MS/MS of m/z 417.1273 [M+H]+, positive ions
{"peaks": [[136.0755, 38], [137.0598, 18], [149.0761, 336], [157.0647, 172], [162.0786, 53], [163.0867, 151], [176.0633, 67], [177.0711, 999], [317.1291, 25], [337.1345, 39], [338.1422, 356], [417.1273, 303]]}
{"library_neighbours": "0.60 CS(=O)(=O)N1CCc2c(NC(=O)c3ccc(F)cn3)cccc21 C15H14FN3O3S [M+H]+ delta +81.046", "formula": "C21H21FN2O4S", "groups": "sulfone; methoxy; benzene ring; aryl fluoride", "smiles": "COc1cc(Cc2noc(C3(Cc4ccccc4F)CC3)n2)ccc1S(C)(=O)=O", "instrument": "Orbitrap ID-X", "collision_energy": "NCE 20"}
